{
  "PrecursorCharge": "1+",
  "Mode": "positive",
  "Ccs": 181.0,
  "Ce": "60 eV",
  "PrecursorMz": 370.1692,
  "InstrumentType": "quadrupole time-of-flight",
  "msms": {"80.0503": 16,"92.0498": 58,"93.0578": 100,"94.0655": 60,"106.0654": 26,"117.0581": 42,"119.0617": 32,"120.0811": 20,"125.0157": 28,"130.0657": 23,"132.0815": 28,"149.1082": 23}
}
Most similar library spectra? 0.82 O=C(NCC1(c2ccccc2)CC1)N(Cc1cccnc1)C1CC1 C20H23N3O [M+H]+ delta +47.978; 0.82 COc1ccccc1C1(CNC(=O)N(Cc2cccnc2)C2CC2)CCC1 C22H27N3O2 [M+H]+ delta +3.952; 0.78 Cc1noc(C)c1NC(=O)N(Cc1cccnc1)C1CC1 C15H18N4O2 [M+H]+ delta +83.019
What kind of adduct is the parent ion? [M+H]+
Monoisotopic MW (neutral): 369.1608
Based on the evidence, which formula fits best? C21H24ClN3O
Give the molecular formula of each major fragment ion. 94.0655 C6H8N+; 93.0578 C6H7N+; 92.0498 C6H6N+
Write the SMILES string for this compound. O=C(NCC1(c2ccc(Cl)cc2)CCC1)N(Cc1cccnc1)C1CC1
